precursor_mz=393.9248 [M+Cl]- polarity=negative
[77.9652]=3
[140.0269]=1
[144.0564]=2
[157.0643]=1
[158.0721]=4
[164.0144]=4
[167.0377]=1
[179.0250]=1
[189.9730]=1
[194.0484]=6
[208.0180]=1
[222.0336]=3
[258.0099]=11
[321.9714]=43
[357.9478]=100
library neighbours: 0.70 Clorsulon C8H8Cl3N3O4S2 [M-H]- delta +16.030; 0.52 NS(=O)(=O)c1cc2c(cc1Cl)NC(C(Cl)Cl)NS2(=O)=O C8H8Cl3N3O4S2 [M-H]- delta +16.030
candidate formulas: C10H5F4NO5S2 (+2.4 ppm), C8H8ClFN3O6PS (+2.8 ppm), C13H2ClF4N3OS (+3.0 ppm), C9H11Cl2N3O4S2 (-3.9 ppm); 48 CHNOPSFCl formulas within 5 ppm
formula: C9H11Cl2N3O4S2
rdbe: 5
class: Thiadiazines / Benzothiadiazines
groups: aniline nitrogen; sulfonamide; benzene ring; aryl chloride
name: methyclothiazide
smiles: CN1C(CCl)Nc2cc(Cl)c(S(N)(=O)=O)cc2S1(=O)=O
instrument: Orbitrap ID-X, MSn scans merged into one pseudo-MS2
collision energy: stepped or merged NCE 15/20/40/60
